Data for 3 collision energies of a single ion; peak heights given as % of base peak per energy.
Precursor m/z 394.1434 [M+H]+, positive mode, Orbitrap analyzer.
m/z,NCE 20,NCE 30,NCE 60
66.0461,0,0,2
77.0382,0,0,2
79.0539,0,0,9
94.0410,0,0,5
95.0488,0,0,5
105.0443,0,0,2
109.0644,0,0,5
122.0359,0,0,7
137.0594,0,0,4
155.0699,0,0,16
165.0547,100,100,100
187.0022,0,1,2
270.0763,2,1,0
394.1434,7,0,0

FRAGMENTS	165.0547 C9H9O3+
FORMULA	C18H23N3O5S
SMILES	COc1ccc(C(=O)N2CCC(S(=O)(=O)c3nccn3C)CC2)cc1OC
